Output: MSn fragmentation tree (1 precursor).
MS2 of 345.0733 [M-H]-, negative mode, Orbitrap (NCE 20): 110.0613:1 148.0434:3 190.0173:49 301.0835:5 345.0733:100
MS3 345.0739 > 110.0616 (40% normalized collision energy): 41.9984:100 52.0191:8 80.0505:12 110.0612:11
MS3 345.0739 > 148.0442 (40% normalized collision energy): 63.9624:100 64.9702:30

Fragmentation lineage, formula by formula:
C11H16F3N2O5S- -(C5H8F3NO4S)-> C6H8NO-
C11H16F3N2O5S- -(C6H6F3NO3)-> C5H10NO2S-
Formula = C11H17F3N2O5S
Smiles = O=C(O)C1CCCN(S(=O)(=O)N2CCC(O)(C(F)(F)F)C2)C1
